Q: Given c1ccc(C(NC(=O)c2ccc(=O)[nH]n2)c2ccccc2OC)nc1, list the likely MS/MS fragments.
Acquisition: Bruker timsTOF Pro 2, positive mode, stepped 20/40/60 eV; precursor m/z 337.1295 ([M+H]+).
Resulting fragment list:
ABUNDANT (> 30 %): 154.065 [C11H8N+] 167.073 [C12H9N+] 198.092 [C13H12NO+]
LESS ABUNDANT (5–30 %): 183.068 [C10H7N4+]
LOW ABUNDANCE (≤ 5 %): 166.066 [C12H8N+]
